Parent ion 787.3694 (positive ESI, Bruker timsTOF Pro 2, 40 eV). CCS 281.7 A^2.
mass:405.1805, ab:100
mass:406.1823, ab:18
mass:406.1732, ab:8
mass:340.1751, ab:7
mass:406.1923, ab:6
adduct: [2M+Na]+
formula: C22H26N2O4
